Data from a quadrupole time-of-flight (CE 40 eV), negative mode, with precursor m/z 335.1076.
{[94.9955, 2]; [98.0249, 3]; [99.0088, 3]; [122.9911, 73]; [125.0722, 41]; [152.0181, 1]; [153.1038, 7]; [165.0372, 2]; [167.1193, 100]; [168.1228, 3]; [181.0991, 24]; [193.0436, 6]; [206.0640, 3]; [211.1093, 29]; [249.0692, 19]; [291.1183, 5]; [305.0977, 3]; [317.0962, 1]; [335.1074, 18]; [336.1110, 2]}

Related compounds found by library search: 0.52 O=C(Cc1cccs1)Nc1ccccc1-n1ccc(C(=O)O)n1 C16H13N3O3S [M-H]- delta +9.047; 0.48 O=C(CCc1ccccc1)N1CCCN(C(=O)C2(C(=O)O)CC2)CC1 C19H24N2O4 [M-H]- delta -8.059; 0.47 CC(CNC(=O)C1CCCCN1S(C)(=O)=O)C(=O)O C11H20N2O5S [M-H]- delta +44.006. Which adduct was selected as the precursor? [M-H]-. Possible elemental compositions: C16H26ClFS2 (+0.1 ppm), C16H20N2O4S (+1.5 ppm), C11H20F4N2O3S (+5.4 ppm), C8H19ClF2N6O4 (+7.3 ppm), C14H19F3N2O2S (+8.8 ppm); 76 CHNOPSFCl formulas within 10 ppm. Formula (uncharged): C16H20N2O4S. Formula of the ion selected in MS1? C16H19N2O4S-. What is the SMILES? O=C(O)C1CC(=O)N(C2CCN(C(=O)Cc3ccsc3)CC2)C1. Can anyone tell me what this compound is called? 5-oxo-1-{1-[2-(thiophen-3-yl)acetyl]piperidin-4-yl}pyrrolidine-3-carboxylic acid.
